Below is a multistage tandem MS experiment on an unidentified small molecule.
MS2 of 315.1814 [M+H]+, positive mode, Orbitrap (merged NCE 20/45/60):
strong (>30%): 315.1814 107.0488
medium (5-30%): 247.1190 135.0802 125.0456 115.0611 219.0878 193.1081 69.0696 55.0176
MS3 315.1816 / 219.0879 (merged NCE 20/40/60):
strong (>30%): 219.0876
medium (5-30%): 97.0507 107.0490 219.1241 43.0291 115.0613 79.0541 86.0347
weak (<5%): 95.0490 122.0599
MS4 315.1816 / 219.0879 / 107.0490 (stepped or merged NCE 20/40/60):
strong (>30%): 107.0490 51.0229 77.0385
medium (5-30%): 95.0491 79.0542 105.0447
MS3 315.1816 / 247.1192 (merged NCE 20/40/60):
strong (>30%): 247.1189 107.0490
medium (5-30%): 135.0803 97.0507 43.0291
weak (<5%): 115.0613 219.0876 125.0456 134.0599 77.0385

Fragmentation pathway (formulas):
C17H23N4O2+, minus C7H12 gives C10H11N4O2+, minus C3H4N4O gives C7H7O+
C17H23N4O2+, minus C5H8 gives C12H15N4O2+
Question: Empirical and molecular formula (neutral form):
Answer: C17H22N4O2
Question: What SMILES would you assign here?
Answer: c1(Cc2ccc(OCC)cc2)n[nH]c(NC2CCCC2)nc1=O
